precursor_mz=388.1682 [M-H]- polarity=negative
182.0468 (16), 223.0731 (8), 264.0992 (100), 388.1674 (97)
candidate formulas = C11H27N5O10 (-0.8 ppm), C21H20FN7 (-2.4 ppm), C15H28ClN7OS (-2.5 ppm); 47 CHNOPSFCl formulas within 5 ppm
formula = C21H20FN7
fragments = 264.0992 C13H10N7-; 182.0468 C9H4N5-
name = ilginatinib
smiles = c1cncc(Nc2cc(-c3cnn(C)c3)cc(NC(C)c3ccc(F)cc3)n2)n1
instrument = Orbitrap ID-X, MSn scans merged into one pseudo-MS2
collision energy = stepped or merged NCE 20/40/45/60
